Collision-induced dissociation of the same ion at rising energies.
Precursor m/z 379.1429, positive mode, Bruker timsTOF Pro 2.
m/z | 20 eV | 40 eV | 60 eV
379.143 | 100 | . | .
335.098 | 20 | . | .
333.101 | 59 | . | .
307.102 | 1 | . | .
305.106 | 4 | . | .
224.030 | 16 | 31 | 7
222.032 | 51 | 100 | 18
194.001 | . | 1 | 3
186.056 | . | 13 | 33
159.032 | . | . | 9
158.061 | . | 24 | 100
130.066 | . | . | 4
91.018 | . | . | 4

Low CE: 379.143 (C19H24ClN2O4+) most intense. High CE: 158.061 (C10H8NO+) most intense.
In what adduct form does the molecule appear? [M+H]+. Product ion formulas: 333.101 C17H18ClN2O3+; 222.032 C11H9ClNO2+; 186.056 C11H8NO2+; 158.061 C10H8NO+. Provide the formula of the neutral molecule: C19H23ClN2O4. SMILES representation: CCOC(=O)C1CCCN(C(=O)c2ccc(Cl)c(N3CCCC3=O)c2)C1. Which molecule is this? ethyl 1-[4-chloro-3-(2-oxopyrrolidin-1-yl)benzoyl]piperidine-3-carboxylate.
